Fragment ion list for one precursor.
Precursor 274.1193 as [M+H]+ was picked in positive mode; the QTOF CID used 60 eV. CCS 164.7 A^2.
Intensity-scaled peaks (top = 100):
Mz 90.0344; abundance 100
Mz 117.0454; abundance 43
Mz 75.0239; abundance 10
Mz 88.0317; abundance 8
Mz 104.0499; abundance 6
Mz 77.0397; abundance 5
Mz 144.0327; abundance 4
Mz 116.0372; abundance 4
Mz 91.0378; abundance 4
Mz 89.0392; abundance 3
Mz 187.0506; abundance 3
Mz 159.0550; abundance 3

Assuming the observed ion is [M+H]+, M is 274.1193 - 1.0073 = 273.1120 Da.
25 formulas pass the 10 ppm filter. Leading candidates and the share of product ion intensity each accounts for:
C14H15N3O3 +2.5 ppm, 100%
C8H16N7O2P +6.3 ppm, 100%
C12H12FN7 -6.6 ppm, 94%
Candidate C14H15N3O3 preferred (+2.5 ppm, RDBE 9); candidates such as C8H16N7O2P achieve the same coverage only with more heteroatom kinds.
Interpretation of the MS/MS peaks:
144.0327 C8H4N2O+, loss of C6H12NO2
117.0454 C7H5N2+, loss of C7H11NO3
104.0499 C7H6N+, loss of C7H10N2O3
90.0344 C6H4N+, loss of C8H12N2O3
88.0317 C7H4+, loss of C7H12N3O3
77.0397 C6H5+, loss of C8H11N3O3; phenyl
75.0239 C6H3+, loss of C8H13N3O3
Matched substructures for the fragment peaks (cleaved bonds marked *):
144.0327 *c1cccc(-c2noc(*)n2)c1
77.0397 *c1cccc(*)c1
75.0239 *c1cccc(*)c1
Formula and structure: C14H15N3O3; Cc1nc(-c2cccc(C(=O)N3CCOCC3)c2)no1
